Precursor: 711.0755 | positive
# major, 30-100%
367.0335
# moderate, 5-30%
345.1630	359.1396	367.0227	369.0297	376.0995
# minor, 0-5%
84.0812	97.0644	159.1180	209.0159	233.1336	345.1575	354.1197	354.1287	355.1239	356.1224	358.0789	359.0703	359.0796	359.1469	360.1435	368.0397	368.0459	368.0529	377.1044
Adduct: [2M+Na]+
Formula: C14H11F3N2O3S
Fragments: 367.0335 C14H11F3N2NaO3S+
Groups: amide, sulfone, benzene ring, pyridine, trifluoromethyl
Smiles: C(F)(F)(F)c1ccc(C(=O)Nc2ccc(S(C)(=O)=O)nc2)cc1
Instrument: Bruker timsTOF Pro 2
Collision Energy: stepped 20/40/60 eV
Ccs: 253.6
